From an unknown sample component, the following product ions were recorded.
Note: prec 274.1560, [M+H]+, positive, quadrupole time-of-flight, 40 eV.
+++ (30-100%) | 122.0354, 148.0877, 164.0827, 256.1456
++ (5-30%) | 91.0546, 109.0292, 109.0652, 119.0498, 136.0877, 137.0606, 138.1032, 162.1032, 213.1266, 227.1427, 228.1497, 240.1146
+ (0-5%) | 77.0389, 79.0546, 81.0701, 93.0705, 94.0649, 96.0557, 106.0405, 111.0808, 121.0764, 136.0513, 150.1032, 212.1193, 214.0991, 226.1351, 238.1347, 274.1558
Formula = C15H19N3O2
Smiles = CC(C)c1ccoc1C(=O)Nc1cc2n(n1)CCCC2
